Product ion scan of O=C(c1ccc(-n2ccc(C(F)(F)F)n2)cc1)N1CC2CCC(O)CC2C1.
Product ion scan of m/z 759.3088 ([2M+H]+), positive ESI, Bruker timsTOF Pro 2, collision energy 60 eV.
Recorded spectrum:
[
* 124.1119   5.2
* 239.0431   100.0
* 362.1478   48.4
* 380.1585   62.4
]
CCS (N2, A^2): 266.9
